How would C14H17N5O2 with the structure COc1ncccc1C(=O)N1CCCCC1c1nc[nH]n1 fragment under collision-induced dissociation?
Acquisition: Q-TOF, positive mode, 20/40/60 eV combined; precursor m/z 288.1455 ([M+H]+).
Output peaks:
136.0398 100 C7H6NO2+
78.0343 20 C5H4N+
288.1457 12 C14H18N5O2+
80.0499 6 C5H6N+
108.0447 4 C6H6NO+
106.0290 4 C6H4NO+
84.0813 3 C5H10N+
CCS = 163.7
